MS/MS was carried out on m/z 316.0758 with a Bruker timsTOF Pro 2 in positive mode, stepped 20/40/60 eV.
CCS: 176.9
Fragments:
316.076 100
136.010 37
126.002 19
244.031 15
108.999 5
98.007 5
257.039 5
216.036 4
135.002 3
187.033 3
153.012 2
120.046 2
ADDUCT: [M+H]+
FRAGMENTS: 257.039 C13H9N2O2S+; 244.031 C12H8N2O2S+; 216.036 C11H8N2OS+; 136.010 C6H4N2S+
FORMULA: C15H13N3O3S
RDBE: 11
SMILES: CNC(=O)COc1ccc(Oc2ncnc3ccsc23)cc1
